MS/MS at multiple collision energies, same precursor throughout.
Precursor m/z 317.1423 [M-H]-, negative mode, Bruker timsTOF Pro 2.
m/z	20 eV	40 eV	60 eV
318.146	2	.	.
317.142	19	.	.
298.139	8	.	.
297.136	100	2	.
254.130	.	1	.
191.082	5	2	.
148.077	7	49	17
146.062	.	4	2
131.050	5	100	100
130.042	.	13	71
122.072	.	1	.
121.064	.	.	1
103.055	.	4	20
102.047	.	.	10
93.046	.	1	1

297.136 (C16H17N4O2-) is most intense at low collision energy but is overtaken by 131.050 (C9H7O-) at high collision energy.
fragments	297.136 C16H17N4O2-, 148.077 C9H10NO-, 131.050 C9H7O-, 103.055 C8H7-
formula	C16H19FN4O2
name	1-{[1-(2-fluoroethyl)-1H-pyrazol-4-yl]methyl}-3-(4-hydroxy-2,3-dihydro-1H-inden-1-yl)urea
smiles	O=C(NCc1cnn(CCF)c1)NC1CCc2c(O)cccc21
